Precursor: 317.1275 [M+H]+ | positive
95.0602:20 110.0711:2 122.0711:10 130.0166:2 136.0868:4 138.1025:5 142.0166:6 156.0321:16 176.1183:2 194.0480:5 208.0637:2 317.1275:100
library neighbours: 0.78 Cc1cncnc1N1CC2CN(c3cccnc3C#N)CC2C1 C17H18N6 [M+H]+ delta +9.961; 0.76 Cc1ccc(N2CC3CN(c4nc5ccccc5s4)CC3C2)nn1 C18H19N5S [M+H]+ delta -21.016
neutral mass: 316.1203
formula: C15H17ClN6
smiles: Cc1ccc(N2CC3CN(c4ncc(Cl)cn4)CC3C2)nn1
instrument: Orbitrap ID-X
collision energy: merged NCE 20/60
